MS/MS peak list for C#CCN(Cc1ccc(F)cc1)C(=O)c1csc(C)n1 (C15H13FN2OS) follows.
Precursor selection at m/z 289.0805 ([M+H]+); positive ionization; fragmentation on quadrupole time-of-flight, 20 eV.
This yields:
strong (>30%): 109.045 [C7H6F+]
medium (5-30%): 126.001 [C5H4NOS+] 137.077 147.061 [C10H8F+] 289.081 [C15H14FN2OS+]
weak (<5%): 125.017 [C5H5N2S+] 165.072
